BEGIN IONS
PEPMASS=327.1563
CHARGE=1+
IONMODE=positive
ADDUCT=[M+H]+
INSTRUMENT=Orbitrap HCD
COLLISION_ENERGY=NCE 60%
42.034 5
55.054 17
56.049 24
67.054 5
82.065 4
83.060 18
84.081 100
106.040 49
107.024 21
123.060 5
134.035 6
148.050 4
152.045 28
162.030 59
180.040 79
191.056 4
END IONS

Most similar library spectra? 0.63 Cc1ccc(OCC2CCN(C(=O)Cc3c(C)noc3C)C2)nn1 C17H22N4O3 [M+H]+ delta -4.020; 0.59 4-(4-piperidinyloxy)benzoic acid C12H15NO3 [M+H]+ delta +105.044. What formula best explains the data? C16H18N6O2. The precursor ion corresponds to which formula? C16H19N6O2+. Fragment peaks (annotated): 162.030 C7H4N3O2+; 106.040 C5H4N3+; 84.081 C5H10N+; 83.060 C4H7N2+; 56.049 C3H6N+. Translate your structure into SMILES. Cc1cnn(C2CCN(C(=O)c3ccnc4[nH]c(=O)[nH]c34)CC2)c1.
